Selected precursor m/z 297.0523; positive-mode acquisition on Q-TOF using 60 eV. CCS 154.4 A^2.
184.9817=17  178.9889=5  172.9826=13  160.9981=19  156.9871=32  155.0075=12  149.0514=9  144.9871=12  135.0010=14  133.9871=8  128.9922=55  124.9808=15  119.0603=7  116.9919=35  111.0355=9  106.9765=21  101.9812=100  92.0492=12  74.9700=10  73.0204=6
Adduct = [M+H]+
Candidate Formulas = C10H11F3N2O3S (+2.6 ppm), C15H14ClFOS (+4.2 ppm), C12H12N2O5S (-5.6 ppm); 65 CHNOPSFCl formulas within 10 ppm
Formula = C10H11F3N2O3S
Fragments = 184.9817 C6H2FN2O2S+; 178.9889 C5H2F3N2S+; 135.0010 C6H3N2S+; 133.9871 C4H2F2NS+; 124.9808 C4HN2OS+
Smiles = O=C(O)c1sc(NCC2CCCO2)nc1C(F)(F)F
